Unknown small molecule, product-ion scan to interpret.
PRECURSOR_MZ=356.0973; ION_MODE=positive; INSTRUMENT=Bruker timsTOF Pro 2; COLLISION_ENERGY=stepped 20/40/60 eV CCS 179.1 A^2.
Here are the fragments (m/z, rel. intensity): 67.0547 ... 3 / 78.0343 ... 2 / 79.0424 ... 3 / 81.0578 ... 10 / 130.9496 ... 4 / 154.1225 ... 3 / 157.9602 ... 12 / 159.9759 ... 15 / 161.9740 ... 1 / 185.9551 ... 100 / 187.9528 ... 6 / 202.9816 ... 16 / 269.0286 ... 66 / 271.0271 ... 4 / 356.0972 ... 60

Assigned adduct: [M+H]+. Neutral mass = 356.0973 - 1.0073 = 355.0900 Da.
Allowing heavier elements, C15H22BrN3O2 fits at +1.4 ppm (RDBE 6).
My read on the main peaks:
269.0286 C11H14BrN2O+, loss of C4H9NO
202.9816 C6H8BrN2O+, loss of C9H15NO
185.9551 C6H5BrNO+, loss of C9H18N2O
159.9759 C5H7BrN+, loss of C10H16N2O2
157.9602 C5H5BrN+, loss of C10H18N2O2
Possible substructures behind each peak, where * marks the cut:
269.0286 *C1CCCC1NC(=O)c1cc(Br)cn1C
202.9816 *NC(=O)c1cc(Br)cn1C
185.9551 *C(=O)c1cc(Br)cn1C
159.9759 *c1cc(Br)cn1C
Note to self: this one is Cn1cc(Br)cc1C(=O)NC1CCCC1N1CCC(O)C1, C15H22BrN3O2.
